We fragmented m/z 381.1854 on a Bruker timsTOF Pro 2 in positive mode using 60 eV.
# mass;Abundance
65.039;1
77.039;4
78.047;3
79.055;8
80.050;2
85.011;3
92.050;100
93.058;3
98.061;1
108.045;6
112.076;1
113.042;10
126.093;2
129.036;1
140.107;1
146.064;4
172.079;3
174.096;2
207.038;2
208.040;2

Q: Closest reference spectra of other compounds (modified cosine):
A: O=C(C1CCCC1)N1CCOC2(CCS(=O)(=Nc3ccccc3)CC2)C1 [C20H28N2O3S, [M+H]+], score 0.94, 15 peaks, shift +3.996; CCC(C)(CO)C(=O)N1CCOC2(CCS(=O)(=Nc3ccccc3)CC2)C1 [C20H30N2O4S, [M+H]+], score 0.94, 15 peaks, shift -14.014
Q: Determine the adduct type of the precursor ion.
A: [M+H]+
Q: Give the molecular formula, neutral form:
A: C19H28N2O4S
Q: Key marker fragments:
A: 77.039 = phenyl
Q: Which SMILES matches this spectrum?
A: CC(C)C(O)C(=O)N1CCOC2(CCS(=O)(=Nc3ccccc3)CC2)C1
